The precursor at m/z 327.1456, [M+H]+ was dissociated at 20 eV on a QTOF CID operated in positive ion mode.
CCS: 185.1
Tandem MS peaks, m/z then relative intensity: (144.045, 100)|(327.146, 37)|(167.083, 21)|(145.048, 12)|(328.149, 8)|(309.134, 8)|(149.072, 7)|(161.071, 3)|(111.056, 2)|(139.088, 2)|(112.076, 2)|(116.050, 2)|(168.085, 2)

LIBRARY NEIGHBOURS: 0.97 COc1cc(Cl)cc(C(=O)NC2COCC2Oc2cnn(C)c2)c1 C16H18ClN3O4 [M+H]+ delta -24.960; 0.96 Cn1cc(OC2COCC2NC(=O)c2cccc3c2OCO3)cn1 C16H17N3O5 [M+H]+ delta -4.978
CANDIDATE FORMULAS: C17H18N4O3 (+1.3 ppm), C12H21F3N4OS (-1.5 ppm), C9H19F5N4O3 (+1.8 ppm), C12H27ClN4S2 (+5.4 ppm), C16H22O7 (+5.4 ppm); 46 CHNOPSFCl formulas within 10 ppm
FORMULA: C17H18N4O3
FRAGMENTS: 309.134 C17H17N4O2+; 167.083 C8H11N2O2+; 149.072 C8H9N2O+; 144.045 C9H6NO+
NEUTRAL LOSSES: H2O (water) to 309.134
NAME: 4-cyano-2-methyl-N-[(3S,4S)-4-[(1-methyl-1H-pyrazol-4-yl)oxy]oxolan-3-yl]benzamide
SMILES: O=C(NC1COCC1Oc1cnn(C)c1)c1ccc(C#N)cc1C
